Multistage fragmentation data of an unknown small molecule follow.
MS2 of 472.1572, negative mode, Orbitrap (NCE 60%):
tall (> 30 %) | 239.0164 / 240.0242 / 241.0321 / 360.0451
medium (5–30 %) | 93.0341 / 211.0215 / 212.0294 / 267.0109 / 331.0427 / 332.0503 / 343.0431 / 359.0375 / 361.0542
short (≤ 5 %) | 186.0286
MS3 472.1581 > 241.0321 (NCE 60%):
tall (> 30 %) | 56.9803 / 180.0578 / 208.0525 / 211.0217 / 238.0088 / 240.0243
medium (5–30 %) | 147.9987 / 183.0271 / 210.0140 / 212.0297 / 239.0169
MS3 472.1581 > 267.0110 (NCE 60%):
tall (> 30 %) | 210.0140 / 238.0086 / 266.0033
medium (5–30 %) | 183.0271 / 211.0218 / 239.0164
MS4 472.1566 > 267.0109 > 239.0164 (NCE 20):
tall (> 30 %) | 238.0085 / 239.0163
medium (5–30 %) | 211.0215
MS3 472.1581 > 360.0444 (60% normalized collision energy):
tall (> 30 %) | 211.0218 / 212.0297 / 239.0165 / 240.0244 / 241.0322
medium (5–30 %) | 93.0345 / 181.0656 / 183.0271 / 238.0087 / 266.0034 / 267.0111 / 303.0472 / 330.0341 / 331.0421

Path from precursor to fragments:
C28H26NO4S- -(C14H17NO2)-> C14H9O2S-
C28H26NO4S- -(C13H19NO)-> C15H7O3S- -(CO)-> C14H7O2S-
Q: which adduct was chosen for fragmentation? [M-H]-
Assigned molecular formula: C28H27NO4S
Class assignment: Carbonyl compounds
What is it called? raloxifene
Connectivity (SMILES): O=C(c1ccc(OCCN2CCCCC2)cc1)c1c(-c2ccc(O)cc2)sc2cc(O)ccc12
